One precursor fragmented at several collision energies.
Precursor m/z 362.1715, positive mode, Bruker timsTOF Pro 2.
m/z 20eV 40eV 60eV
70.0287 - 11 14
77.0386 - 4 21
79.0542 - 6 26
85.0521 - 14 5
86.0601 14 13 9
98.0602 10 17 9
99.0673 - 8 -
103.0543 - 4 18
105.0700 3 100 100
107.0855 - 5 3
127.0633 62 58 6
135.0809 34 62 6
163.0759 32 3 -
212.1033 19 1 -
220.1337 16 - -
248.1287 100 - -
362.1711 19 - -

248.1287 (C14H18NO3+) dominates at low energy and 105.0700 (C8H9+) at high energy.
Question: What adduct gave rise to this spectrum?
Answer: [M+H]+
Question: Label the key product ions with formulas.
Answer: 248.1287 C14H18NO3+; 220.1337 C13H18NO2+; 212.1033 C9H14N3O3+; 163.0759 C10H11O2+; 135.0809 C9H11O+; 127.0633 C6H9NO2+; 105.0700 C8H9+; 103.0543 C8H7+
Question: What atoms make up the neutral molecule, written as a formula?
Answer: C18H23N3O5
Question: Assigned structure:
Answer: COCc1nc(C2COCCN2C(=O)COc2c(C)cccc2C)no1
